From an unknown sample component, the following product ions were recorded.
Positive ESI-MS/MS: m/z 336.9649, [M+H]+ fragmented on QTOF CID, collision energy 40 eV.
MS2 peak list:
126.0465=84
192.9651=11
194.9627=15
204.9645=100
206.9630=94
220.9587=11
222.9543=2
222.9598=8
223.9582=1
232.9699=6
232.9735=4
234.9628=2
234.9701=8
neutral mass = 335.9568
precursor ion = C13H10BrN2O2S+
formula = C13H9BrN2O2S
groups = benzene ring; pyrazole; aryl bromide
smiles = c1cc(Br)c2ccccc2c1S(=O)(=O)n1cccn1
name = 1-[(4-bromonaphthalen-1-yl)sulfonyl]-1H-pyrazole
